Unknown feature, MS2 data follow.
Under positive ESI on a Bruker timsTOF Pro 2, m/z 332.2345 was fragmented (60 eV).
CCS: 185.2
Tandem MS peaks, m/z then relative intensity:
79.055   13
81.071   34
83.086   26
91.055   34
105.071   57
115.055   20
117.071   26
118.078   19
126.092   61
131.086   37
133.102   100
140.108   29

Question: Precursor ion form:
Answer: [M+H]+
Question: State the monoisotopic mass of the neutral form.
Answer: 331.2260
Question: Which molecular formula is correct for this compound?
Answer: C19H29N3O2
Question: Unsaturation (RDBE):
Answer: 7
Question: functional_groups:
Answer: amide, urea, benzene ring
Question: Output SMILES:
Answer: CNC(=O)C1CCC(NC(=O)NC(C)c2cc(C)cc(C)c2)CC1
Question: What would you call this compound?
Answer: 4-({[1-(3,5-dimethylphenyl)ethyl]carbamoyl}amino)-N-methylcyclohexane-1-carboxamide
